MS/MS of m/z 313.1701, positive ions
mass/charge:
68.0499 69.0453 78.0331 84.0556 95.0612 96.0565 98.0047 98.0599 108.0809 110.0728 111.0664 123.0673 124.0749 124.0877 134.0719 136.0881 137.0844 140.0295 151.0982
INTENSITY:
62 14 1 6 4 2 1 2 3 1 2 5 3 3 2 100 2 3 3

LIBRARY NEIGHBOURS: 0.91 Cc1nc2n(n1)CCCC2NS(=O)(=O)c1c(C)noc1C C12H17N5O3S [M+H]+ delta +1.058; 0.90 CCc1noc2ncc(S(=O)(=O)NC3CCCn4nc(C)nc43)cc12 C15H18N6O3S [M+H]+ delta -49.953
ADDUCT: [M+H]+
FORMULA: C14H24N4O2S
FRAGMENTS: 136.0881 C7H10N3+; 123.0673 C5H7N4+; 95.0612 C5H7N2+; 84.0556 C3H6N3+; 68.0499 C4H6N+
GROUPS: sulfonamide
SMILES: C(C1CCCCC1)S(=O)(=O)NC1CCCn2nc(C)nc21
NAME: 1-cyclohexyl-N-{2-methyl-5H,6H,7H,8H-[1,2,4]triazolo[1,5-a]pyridin-8-yl}methanesulfonamide
INSTRUMENT: Bruker timsTOF Pro 2
COLLISION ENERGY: 60 eV
CCS: 176.3
